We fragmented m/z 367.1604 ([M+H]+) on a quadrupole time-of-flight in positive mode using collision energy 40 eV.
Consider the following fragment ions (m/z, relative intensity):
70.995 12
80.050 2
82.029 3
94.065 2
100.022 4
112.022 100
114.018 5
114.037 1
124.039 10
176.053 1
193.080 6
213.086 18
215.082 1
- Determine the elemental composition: C17H23FN4O2S
- Structure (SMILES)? Cc1nc(CN2CC(F)CC2CN(C)C(=O)c2c(C)noc2C)cs1
